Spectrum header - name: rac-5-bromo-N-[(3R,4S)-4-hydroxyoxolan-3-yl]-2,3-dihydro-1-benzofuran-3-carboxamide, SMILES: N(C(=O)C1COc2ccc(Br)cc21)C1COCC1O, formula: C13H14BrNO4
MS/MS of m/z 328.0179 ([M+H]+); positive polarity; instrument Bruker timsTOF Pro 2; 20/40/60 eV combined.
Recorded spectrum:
**30-100%** 118.042 [C8H6O+], 196.960 [C8H6BrO+], 328.019 [C13H15BrNO4+]
**5-30%** 86.061 [C4H8NO+]
**0-5%** 90.047 [C7H6+], 104.070 [C4H10NO2+], 120.057 [C8H8O+], 310.010 [C13H13BrNO3+]
